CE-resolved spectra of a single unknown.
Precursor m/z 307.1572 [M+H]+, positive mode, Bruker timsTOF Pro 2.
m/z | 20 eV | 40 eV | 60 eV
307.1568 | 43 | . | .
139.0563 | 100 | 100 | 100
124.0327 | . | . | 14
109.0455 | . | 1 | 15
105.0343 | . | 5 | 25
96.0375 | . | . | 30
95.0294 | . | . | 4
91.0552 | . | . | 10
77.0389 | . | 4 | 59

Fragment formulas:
139.0563 C8H8FO+, 109.0455 C7H6F+, 96.0375 C6H5F+, 77.0389 C6H5+
Molecular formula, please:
C15H19FN4O2
2D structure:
COc1ccc(CN2CCOC(c3nncn3C)C2)cc1F
